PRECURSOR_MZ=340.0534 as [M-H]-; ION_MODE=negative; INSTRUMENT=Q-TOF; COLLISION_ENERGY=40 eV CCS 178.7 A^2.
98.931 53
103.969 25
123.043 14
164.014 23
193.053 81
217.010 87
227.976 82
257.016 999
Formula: C14H16ClN3O3S
Fragments: 217.010 C9H10ClO2S-
Smiles: CCCc1ccc(Cl)c(S(=O)(=O)Nc2nnc(C3CC3)o2)c1
